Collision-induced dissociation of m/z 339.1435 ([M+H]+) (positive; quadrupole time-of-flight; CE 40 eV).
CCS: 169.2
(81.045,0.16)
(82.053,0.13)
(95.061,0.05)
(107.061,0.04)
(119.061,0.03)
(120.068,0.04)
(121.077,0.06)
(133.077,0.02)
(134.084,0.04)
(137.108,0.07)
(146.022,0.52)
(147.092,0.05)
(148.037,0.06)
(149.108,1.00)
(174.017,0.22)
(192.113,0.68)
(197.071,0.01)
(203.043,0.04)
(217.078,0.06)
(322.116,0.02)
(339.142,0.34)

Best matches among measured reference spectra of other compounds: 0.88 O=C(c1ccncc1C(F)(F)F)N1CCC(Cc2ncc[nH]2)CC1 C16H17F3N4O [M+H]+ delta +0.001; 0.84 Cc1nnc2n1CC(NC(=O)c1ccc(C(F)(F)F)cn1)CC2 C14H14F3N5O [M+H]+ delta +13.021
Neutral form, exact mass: 338.1354
Give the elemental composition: C16H17F3N4O
Interpreted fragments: 192.113 C10H14N3O+; 174.017 C7H3F3NO+; 146.022 C6H3F3N+
Structure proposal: O=C(c1ncccc1C(F)(F)F)N1CCC(Cc2ncc[nH]2)CC1
